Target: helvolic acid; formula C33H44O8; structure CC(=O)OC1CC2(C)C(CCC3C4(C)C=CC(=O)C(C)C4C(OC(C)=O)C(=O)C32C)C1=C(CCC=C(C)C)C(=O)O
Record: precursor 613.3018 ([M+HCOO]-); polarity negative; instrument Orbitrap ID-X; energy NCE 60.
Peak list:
59.013: 100 | 121.066: 10 | 135.081: 15 | 161.060: 9 | 187.076: 4 | 217.122: 4 | 373.215: 3
